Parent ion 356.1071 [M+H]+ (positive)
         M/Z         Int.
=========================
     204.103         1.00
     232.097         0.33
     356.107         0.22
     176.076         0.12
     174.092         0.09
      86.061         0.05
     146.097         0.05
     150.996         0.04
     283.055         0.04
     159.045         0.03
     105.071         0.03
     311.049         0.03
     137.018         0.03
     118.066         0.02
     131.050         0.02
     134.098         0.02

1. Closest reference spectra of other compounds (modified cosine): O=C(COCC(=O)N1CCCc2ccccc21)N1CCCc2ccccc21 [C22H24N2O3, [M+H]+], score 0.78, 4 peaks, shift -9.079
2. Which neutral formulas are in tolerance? C18H17N3O3S (+2.1 ppm), C10H22ClN7OS2 (-4.9 ppm), C9H16F2N7O4P (+8.1 ppm); 93 CHNOPSFCl formulas within 10 ppm
3. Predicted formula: C18H17N3O3S
4. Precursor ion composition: C18H18N3O3S+
5. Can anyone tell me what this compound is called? rac-(5R,6S)-4-ethyl-5-phenyl-6-[3-(thiophen-2-yl)-1,2,4-oxadiazol-5-yl]morpholin-3-one
6. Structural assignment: CCN1C(=O)COC(c2nc(-c3cccs3)no2)C1c1ccccc1
7. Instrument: Bruker timsTOF Pro 2
8. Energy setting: 20 eV
9. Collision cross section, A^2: 183.0
